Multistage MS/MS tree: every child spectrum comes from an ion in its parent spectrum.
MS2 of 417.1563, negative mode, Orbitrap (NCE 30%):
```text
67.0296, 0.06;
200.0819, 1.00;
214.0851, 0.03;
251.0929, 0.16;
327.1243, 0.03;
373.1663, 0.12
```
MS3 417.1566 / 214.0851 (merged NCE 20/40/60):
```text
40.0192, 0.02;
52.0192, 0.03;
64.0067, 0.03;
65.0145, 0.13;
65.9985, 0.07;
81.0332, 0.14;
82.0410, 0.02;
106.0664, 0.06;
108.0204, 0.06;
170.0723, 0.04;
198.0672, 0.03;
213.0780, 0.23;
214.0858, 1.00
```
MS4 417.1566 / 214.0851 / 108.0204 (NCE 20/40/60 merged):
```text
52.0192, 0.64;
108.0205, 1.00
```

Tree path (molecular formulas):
C23H21N4O4-, minus C12H11O3 gives C11H10N4O-, minus C7H8N gives C4H2N3O-
ADDUCT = [M-H]-
FORMULA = C23H22N4O4
SMILES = CCOc1ccccc1C1C=C(C(=O)O)Nc2c(C(=O)Nc3cccc(C)c3)cnn21
